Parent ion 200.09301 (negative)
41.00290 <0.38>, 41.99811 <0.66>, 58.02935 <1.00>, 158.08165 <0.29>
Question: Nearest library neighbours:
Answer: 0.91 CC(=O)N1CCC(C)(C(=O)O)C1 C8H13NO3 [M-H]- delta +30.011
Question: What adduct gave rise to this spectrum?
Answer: [M-H]-
Question: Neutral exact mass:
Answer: 201.1001
Question: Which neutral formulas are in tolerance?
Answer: C9H15NO4 (+0.9 ppm)
Question: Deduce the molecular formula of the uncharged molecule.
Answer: C9H15NO4
Question: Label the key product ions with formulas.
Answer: 58.02935 C2H4NO-; 41.99811 CNO-; 41.00290 C2HO-
Question: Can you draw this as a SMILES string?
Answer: N(C(C)=O)C(C(=O)O)C1CCOCC1
Question: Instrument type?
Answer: Orbitrap ID-X
Question: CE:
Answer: NCE 60%
